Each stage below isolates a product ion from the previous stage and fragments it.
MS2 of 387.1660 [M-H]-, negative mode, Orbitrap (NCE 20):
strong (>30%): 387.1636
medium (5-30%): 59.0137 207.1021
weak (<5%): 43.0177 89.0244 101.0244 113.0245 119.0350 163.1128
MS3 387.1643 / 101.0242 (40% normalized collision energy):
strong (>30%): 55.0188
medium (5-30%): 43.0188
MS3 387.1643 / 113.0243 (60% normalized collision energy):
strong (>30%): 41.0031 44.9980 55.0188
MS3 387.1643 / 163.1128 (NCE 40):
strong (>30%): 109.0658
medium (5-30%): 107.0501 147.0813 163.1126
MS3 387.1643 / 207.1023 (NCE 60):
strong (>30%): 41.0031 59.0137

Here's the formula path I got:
C18H27O9-, minus C14H22O6 gives C4H5O3-
C18H27O9-, minus C13H22O6 gives C5H5O3-
C18H27O9-, minus C7H12O8 gives C11H15O-
C18H27O9-, minus C6H12O6 gives C12H15O3-
formula: C18H28O9
np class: Fatty acids > Fatty acyl glycosides > Fatty acyl glycosides of mono- and disaccharides
smiles: C(=O)(O)CC1CCC(=O)C1CC=CCCOC1OC(CO)C(O)C(O)C1O
